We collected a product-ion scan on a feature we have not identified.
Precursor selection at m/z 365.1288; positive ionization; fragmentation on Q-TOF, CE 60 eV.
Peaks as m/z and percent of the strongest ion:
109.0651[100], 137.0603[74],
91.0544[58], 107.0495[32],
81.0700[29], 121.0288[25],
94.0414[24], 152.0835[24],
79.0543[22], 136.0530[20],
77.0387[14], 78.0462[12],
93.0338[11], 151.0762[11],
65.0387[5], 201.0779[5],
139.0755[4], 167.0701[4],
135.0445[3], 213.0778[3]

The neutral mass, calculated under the [M+H]+ assumption, is 365.1288 - 1.0073 = 364.1215 Da.
formula_candidates=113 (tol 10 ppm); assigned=C16H20N4O4S; error=+2.7 ppm; rdbe=9
Reading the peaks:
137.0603 C8H9O2+, loss of C8H12N4O2S
109.0651 C7H9O+, loss of C9H12N4O3S
107.0495 C7H7O+, loss of C9H14N4O3S
94.0414 C4H4N3+, loss of C12H17NO4S
91.0544 C7H7+, loss of C9H14N4O4S
ID: COc1cc(C)c(S(=O)(=O)Nc2nn(C(C)C)cc2C#N)cc1OC  FORMULA: C16H20N4O4S
